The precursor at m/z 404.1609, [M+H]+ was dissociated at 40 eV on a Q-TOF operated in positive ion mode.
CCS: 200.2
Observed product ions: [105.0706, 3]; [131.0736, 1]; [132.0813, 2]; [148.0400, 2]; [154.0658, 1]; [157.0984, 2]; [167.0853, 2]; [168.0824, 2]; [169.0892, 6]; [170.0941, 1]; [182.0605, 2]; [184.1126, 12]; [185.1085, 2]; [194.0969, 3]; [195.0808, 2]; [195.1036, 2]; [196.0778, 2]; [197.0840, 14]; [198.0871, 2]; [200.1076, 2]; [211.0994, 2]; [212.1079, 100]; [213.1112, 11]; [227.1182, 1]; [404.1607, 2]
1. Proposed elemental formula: C23H21N3O4
2. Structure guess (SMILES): Cc1ccc(C)c(Oc2ccc(CNC(=O)Cn3c(=O)oc4ccccc43)cn2)c1
3. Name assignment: N-{[6-(2,5-dimethylphenoxy)pyridin-3-yl]methyl}-2-(2-oxo-2,3-dihydro-1,3-benzoxazol-3-yl)acetamide
